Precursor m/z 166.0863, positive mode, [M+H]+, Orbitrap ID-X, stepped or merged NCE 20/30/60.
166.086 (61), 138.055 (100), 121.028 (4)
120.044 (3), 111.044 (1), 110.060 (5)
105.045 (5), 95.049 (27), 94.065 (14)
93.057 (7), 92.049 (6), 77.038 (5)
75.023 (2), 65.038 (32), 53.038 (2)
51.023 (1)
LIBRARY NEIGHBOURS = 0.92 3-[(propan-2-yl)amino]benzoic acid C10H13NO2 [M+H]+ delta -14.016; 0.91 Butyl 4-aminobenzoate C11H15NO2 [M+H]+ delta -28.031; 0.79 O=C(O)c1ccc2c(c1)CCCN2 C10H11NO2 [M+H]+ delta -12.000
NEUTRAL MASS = 165.0790
FORMULA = C9H11NO2
RDBE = 5
CLASS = Benzene and substituted derivatives / Benzoic acids and derivatives
NAME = Ethyl 3-aminobenzoate
SMILES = CCOC(=O)c1cccc(N)c1
